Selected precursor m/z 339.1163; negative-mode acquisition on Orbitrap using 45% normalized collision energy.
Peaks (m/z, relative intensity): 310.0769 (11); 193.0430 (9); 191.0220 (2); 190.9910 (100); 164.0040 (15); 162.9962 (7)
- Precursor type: [M-H]-
- what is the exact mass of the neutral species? 340.1245
- Elemental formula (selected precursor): C19H19N2O2S-
- Annotate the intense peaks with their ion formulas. 310.0769 C17H14N2O2S-; 193.0430 C9H9N2OS-; 190.9910 C8H3N2O2S-; 164.0040 C7H4N2OS-; 162.9962 C7H3N2OS-
- Give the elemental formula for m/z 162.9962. C7H3N2OS-
- From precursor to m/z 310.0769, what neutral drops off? C2H5
- Which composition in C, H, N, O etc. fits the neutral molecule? C19H20N2O2S
- How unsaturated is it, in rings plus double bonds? 11
- Which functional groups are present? amide, benzene ring, thiazole
- Structural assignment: CCOc1ccc2nc(NC(=O)C(CC)c3ccccc3)sc2c1
